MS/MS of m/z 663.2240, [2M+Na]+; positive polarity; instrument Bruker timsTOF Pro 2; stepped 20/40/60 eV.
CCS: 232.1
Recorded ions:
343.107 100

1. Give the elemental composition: C16H17FN2O4
2. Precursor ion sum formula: C32H34F2N4NaO8+
3. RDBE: 9
